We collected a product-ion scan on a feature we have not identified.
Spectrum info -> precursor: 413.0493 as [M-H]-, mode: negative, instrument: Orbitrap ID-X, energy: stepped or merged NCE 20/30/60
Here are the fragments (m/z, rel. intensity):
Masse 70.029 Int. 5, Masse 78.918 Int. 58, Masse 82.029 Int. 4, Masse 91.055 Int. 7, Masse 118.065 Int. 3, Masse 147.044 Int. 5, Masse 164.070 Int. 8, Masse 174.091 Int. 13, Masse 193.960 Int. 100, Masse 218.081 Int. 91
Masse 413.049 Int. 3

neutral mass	414.0579
precursor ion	C20H18BrN2O3-
fragments	218.081 C12H12NO3-, 193.960 C8H5BrN-, 78.918 Br-
diagnostic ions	78.918 = bromide
formula	C20H19BrN2O3
rdbe	12
class	Organic acids and derivatives > Carboxylic acids and derivatives > Amino acids, peptides, and analogues
groups	carboxylic acid, amide, benzene ring, indole, aryl bromide
smiles	O=C(CCn1ccc2c(Br)cccc21)NC(Cc1ccccc1)C(=O)O
